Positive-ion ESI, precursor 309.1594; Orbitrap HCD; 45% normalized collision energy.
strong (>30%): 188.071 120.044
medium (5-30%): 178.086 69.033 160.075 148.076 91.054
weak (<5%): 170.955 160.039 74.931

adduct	[M+H]+
candidate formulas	C19H20N2O2 (-1.1 ppm), C11H22ClFN6O (-2.1 ppm), C14H23F3N2S (-4.2 ppm); 14 CHNOPSFCl formulas within 5 ppm
formula	C19H20N2O2
fragments	178.086 C10H12NO2+; 160.075 C10H10NO+; 160.039 C9H6NO2+; 148.076 C9H10NO+; 120.044 C7H6NO+; 91.054 C7H7+
diagnostic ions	91.054 = benzyl/tropylium
rdbe	11
smiles	CCOc1ccccc1NC(=O)CCc1cccc2[nH]ccc12
name	N-(2-ETHOXYPHENYL)-3-(1H-INDOL-4-YL)PROPANAMIDE
